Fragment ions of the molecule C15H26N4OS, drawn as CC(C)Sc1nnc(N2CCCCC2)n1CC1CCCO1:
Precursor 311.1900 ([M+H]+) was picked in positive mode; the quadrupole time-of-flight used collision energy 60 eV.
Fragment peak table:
185.0864 : 77 "C7H13N4S+"
183.0708 : 52 "C7H11N4S+"
168.0586 : 6 "C7H10N3S+"
155.0394 : 26 "C5H7N4S+"
153.1132 : 6 "C7H13N4+"
138.1029 : 8
136.0879 : 7 "C7H10N3+"
129.0238 : 100
117.0236 : 12
111.0919 : 44
110.0844 : 23
109.0765 : 15
84.0810 : 36 "C5H10N+"
83.0731 : 5 "C5H9N+"
69.0702 : 7 "C5H9+"
67.0544 : 10 "C5H7+"
